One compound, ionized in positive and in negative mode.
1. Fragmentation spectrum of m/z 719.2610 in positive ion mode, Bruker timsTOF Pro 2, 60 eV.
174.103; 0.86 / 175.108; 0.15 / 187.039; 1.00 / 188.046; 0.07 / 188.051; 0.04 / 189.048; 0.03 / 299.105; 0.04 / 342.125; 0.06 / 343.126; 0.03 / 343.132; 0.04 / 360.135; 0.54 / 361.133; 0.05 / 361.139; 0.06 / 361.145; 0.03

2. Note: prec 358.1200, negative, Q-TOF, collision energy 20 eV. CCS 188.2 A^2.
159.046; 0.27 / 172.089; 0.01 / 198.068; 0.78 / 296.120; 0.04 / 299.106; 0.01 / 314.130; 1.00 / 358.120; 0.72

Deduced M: 359.1269 from 719.2610 as [2M+H]+; 359.1273 from 358.1200 as [M-H]-.
1. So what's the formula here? C21H17N3O3
2. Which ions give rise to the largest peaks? from the [2M+H]+ precursor, 360.135 C21H18N3O3+; 342.125 C21H16N3O2+; 187.039 C11H7O3+; 174.103 C10H12N3+
3. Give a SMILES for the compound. Cc1ccc(-c2ncc[nH]2)cc1NC(=O)c1c(C)c2ccccc2oc1=O
